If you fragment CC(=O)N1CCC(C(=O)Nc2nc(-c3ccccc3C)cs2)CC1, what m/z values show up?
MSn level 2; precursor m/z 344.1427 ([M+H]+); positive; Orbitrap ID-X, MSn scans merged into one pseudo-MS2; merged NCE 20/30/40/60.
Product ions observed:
major (>30%): m/z 84.0806 [C5H10N+],112.0755 [C6H10NO+],191.0636 [C10H11N2S+],344.1422 [C18H22N3O2S+]
moderate (5-30%): m/z 55.0542 [C4H7+],56.0494 [C3H6N+],105.0698,115.0541,126.0912 [C7H12NO+],132.0806,134.0183,149.0294,149.0418,154.0862 [C8H12NO2+],164.0527
minor (<5%): m/z 43.0291,89.0385 [C7H5+],90.0463 [C7H6+],94.0649 [C6H8N+],116.0619
